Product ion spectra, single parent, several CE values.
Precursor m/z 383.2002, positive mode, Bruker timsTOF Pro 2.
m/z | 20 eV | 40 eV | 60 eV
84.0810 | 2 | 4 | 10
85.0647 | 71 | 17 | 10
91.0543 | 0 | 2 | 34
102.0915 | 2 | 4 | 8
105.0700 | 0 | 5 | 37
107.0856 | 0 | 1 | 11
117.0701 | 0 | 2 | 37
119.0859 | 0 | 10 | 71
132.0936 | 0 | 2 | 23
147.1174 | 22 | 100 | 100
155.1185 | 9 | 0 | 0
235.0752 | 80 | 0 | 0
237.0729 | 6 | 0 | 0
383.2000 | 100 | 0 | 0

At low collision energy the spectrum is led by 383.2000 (C19H31N2O4S+); at high energy, 147.1174 (C11H15+) takes over.
Which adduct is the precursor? [M+H]+. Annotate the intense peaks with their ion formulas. 147.1174 C11H15+; 132.0936 C10H12+; 85.0647 C5H9O+; 84.0810 C5H10N+. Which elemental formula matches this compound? C19H30N2O4S. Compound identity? N-(2-methyloxolan-3-yl)-3-(2,3,4,5,6-pentamethylbenzenesulfonamido)propanamide. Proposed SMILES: Cc1c(C)c(C)c(S(=O)(=O)NCCC(=O)NC2CCOC2C)c(C)c1C.
